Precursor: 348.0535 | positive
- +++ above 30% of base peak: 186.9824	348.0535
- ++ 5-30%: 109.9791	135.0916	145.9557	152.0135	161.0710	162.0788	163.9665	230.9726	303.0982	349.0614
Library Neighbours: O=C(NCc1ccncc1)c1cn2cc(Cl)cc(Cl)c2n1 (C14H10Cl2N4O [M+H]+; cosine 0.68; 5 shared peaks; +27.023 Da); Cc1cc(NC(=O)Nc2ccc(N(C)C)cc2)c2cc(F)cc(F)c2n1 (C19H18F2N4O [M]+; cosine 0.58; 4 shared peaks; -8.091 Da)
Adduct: [M]+
Neutral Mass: 348.0545
Formula: C16H14Cl2N4O
Fragments: 186.9824 C7H5Cl2N2+, 161.0710 C9H9N2O+, 135.0916 C8H11N2+
Groups: amide; aniline nitrogen; benzene ring; pyridine; imidazole; aryl chloride
Name: 6,8-dichloro-N-[4-(dimethylamino)phenyl]imidazo[1,2-a]pyridine-2-carboxamide
Smiles: c1(NC(=O)c2cn3cc(Cl)cc(Cl)c3n2)ccc(N(C)C)cc1
Instrument: Orbitrap ID-X, MSn scans merged into one pseudo-MS2
Collision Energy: stepped or merged NCE 20/40/45/60
